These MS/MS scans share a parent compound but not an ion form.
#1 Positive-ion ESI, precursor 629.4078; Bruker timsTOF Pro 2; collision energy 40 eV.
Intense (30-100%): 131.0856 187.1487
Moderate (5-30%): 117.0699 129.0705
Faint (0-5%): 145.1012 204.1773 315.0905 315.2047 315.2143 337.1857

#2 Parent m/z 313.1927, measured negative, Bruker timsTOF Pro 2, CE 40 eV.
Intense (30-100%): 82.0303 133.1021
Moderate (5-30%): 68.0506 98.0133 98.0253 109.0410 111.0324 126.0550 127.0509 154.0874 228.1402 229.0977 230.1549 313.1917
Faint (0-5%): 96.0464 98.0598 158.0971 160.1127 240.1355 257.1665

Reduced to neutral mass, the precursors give 314.2003 from 629.4078 as [2M+H]+, 314.2000 from 313.1927 as [M-H]-.
FORMULA: C19H26N2O2
FRAGMENTS: from the [M-H]- precursor, 133.1021 C10H13-, 126.0550 C6H8NO2-, 111.0324 C5H5NO2-, 109.0410 C5H5N2O-, 82.0303 C4H4NO-
SMILES: CC(C)Cc1ccc(C(NC(=O)C2CCC(=O)N2)C2CC2)cc1
NAME: N-{cyclopropyl[4-(2-methylpropyl)phenyl]methyl}-5-oxopyrrolidine-2-carboxamide
